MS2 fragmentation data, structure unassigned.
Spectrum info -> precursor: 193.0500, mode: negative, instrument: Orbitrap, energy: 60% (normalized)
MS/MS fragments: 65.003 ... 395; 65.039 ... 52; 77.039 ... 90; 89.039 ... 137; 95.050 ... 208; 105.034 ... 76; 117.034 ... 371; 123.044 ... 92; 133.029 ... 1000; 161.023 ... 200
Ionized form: [M-H]-
Calc. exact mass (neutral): 194.0579
Which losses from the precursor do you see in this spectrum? CH4O (methanol) to 161.023
Which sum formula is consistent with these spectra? C10H10O4
How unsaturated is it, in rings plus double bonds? 6
Which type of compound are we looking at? Cinnamic acids and derivatives
Substructures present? ester, phenol, methoxy, benzene ring
Give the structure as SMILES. COC(=O)C=Cc1cc(O)ccc1O
Proposed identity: Methyl 2,5-dihydroxycinnamate
